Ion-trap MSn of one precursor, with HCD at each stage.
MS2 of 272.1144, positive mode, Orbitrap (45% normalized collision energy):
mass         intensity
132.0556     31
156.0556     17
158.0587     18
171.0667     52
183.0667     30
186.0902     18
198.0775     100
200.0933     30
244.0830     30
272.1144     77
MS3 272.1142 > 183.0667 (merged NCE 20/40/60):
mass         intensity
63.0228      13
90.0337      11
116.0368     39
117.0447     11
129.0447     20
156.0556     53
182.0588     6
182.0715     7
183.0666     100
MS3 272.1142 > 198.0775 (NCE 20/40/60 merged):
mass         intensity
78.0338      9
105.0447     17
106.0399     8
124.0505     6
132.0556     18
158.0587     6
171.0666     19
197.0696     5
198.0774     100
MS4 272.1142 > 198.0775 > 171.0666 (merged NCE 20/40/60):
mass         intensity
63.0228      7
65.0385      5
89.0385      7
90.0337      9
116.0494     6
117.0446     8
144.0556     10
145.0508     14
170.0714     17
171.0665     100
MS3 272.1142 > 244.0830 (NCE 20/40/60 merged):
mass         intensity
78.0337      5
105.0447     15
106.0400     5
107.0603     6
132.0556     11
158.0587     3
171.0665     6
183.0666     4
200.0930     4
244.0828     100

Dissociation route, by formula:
C13H14N5O2+ -(C3H7NO2)-> C10H7N4+
C13H14N5O2+ -(C3H6O2)-> C10H8N5+ -(CHN)-> C9H7N4+
C13H14N5O2+ -(C2H4)-> C11H10N5O2+
ADDUCT	[M+H]+
FORMULA	C13H13N5O2
SMILES	CCn1ncc(-c2ccnc3cc(C(=O)O)nn23)c1C
